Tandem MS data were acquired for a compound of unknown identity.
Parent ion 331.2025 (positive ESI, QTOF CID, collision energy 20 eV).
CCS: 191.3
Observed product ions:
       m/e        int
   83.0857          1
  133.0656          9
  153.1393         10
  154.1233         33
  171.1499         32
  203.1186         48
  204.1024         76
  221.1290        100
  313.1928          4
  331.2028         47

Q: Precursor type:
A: [M+H]+
Q: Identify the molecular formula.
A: C19H26N2O3
Q: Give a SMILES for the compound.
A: O=C(Cc1ccc2c(c1)CCO2)NCCNC(=O)CC1CCCC1
Q: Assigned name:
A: N-[2-(2-cyclopentylacetamido)ethyl]-2-(2,3-dihydro-1-benzofuran-5-yl)acetamide
